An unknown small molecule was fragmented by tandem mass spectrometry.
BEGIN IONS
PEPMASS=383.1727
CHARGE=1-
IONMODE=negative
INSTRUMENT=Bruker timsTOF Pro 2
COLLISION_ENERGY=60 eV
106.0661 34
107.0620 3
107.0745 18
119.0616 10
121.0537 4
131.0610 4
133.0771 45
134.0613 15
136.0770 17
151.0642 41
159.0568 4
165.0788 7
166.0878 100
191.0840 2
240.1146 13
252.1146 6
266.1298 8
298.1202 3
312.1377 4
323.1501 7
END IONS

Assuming [M-H]-, subtracting the adduct gives 383.1727 + 1.0073 = 384.1800 Da for the neutral.
10 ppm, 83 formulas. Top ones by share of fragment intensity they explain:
C20H24N4O4 +0.6 ppm, 100%
C13H24N10O2S -1.2 ppm, 100%
C14H25N8O3P +3.3 ppm, 100%
C18H29N2O5P -3.7 ppm, 100%
Result: C20H24N4O4 (+0.6 ppm, RDBE 11). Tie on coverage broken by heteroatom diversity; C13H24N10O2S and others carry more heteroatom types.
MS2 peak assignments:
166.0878 C9H12NO2-, loss of C11H11N3O2
136.0770 C8H10NO-, loss of C12H13N3O3
133.0771 C8H9N2-, loss of C12H14N2O4
107.0745 C7H9N-, loss of C13H14N3O4
106.0661 C7H8N-, loss of C13H15N3O4
Fragment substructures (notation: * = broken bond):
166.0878 *c1[nH]c(CC)c(C(=O)OC)c1C
107.0745 *c1[nH]c(CC)c(*)c1C
106.0661 *c1[nH]c(CC)c(*)c1C
Hit: methyl 2-ethyl-4-methyl-5-{[3-(2-oxo-1,3-diazinan-1-yl)phenyl]carbamoyl}-1H-pyrrole-3-carboxylate, C20H24N4O4, CCc1[nH]c(C(=O)Nc2cccc(N3CCCNC3=O)c2)c(C)c1C(=O)OC
